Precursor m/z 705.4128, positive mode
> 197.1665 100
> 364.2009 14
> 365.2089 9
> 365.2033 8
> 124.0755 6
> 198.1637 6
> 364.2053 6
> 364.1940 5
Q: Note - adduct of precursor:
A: [2M+Na]+
Q: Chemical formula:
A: C20H27N3O2
Q: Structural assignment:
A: CCN(CC)C(=O)C1CCN(Cc2cc(-c3ccccc3)on2)CC1
Q: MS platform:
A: Bruker timsTOF Pro 2
Q: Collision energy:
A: 60 eV
Q: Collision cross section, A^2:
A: 267.1
